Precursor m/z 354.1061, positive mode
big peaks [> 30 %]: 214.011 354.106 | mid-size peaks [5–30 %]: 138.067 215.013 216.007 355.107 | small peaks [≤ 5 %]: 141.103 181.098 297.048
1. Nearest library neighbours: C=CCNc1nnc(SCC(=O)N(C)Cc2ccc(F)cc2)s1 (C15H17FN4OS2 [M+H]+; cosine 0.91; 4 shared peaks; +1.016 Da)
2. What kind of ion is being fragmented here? [M+H]+
3. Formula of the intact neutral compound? C14H19N5O2S2
4. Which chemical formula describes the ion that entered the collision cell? C14H20N5O2S2+
5. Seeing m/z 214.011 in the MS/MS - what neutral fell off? C7H12N2O
6. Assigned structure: CC(C)(C)c1cc(NC(=O)CSc2nnc(NC3CC3)s2)on1
7. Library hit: N-(3-tert-butyl-1,2-oxazol-5-yl)-2-{[5-(cyclopropylamino)-1,3,4-thiadiazol-2-yl]sulfanyl}acetamide
8. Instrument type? Bruker timsTOF Pro 2
9. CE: 20 eV
10. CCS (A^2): 188.4
